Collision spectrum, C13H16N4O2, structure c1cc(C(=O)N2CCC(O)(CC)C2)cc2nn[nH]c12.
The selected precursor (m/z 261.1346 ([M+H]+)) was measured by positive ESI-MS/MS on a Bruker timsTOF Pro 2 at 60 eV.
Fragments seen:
strong (>30%): 90.035
medium (5-30%): 118.029 118.041 146.038
weak (<5%): 98.097
Collision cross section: 162.8
